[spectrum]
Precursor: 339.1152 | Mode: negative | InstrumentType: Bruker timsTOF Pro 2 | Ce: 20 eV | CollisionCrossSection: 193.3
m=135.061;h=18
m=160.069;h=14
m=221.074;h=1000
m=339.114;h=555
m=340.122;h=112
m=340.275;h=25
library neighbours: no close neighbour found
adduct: [M-H]-
formula: C19H17FN2O3
groups: amide; benzene ring; furan; aryl fluoride
smiles: NC(=O)C(CNC(=O)c1cc2ccccc2o1)Cc1ccc(F)cc1
